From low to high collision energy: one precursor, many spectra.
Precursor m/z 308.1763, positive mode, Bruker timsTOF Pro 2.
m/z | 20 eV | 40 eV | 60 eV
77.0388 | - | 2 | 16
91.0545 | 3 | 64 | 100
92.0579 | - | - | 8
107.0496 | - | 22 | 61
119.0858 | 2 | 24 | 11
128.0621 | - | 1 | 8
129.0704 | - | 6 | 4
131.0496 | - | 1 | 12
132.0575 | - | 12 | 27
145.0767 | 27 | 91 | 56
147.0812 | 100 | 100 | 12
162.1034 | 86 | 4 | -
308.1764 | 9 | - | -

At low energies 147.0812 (C10H11O+) dominates the spectrum; 91.0545 (C7H7+) does so at high energies.
Adduct: [M+H]+
Fragments: 162.1034 C9H12N3+, 147.0812 C10H11O+, 145.0767 C9H9N2+, 131.0496 C9H7O+, 119.0858 C9H11+, 107.0496 C7H7O+, 91.0545 C7H7+, 77.0388 C6H5+
Formula: C19H21N3O
Smiles: Cn1c(CNC2CCCOc3ccccc32)nc2ccccc21
